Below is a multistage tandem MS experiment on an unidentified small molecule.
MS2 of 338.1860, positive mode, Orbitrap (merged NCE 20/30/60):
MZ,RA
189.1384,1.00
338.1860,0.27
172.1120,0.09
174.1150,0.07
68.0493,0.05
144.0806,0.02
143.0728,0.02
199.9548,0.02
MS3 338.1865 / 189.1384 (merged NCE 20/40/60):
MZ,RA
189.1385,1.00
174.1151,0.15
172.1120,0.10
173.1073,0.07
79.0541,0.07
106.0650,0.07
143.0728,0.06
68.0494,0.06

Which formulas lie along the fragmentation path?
C20H24N3O2+, minus C8H7NO2 gives C12H17N2+
Adduct	[M+H]+
Formula	C20H23N3O2
Smiles	CCc1ccc(N(C(=O)Nc2ccccc2OC)C2=NCCC2)cc1
